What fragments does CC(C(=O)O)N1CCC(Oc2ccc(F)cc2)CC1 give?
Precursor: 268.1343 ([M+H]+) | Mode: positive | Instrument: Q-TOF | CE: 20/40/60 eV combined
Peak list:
above 30% of base peak	222.1294; 268.1351
5-30%	84.0807; 96.0813; 110.0969; 111.1043; 112.1125; 156.1022
below 5%	69.0573; 82.0653; 83.0727; 102.0553
CCS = 163.0
